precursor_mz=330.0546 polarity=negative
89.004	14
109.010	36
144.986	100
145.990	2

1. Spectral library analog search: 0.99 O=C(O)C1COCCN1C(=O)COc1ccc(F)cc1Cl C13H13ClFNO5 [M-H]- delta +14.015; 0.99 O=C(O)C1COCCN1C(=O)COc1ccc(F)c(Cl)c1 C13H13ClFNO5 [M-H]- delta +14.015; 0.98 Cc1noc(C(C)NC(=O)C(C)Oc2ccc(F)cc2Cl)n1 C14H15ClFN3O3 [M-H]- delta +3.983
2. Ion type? [M-H]-
3. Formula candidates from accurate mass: C14H15ClFNO5 (-1.2 ppm), C20H10FNO3 (-7.8 ppm), C15H13ClF3NO2 (+9.6 ppm); 81 CHNOPSFCl formulas within 10 ppm
4. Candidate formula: C14H15ClFNO5
5. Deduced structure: O=C(O)C1CN(C(=O)CCOc2ccc(F)cc2Cl)CCO1
6. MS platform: Bruker timsTOF Pro 2
7. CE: 60 eV
8. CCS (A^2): 170.6
